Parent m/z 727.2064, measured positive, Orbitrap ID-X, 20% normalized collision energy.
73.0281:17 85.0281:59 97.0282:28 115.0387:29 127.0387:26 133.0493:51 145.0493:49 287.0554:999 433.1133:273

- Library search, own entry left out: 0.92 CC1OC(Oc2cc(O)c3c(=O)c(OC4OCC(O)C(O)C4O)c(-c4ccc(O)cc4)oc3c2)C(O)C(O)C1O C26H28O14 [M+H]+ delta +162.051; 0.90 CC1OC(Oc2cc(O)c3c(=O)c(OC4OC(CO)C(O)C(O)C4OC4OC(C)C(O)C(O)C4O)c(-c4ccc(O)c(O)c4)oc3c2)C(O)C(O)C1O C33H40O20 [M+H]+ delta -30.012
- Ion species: [M+H]+
- What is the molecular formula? C32H38O19
- Name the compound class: Phenylpropanoids and polyketides > Flavonoids > Flavonoid glycosides
- Output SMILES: CC1OC(Oc2cc(O)c3c(=O)c(OC4OC(CO)C(OC5OC(CO)C(O)C(O)C5O)C4O)c(-c4ccc(O)cc4)oc3c2)C(O)C(O)C1O
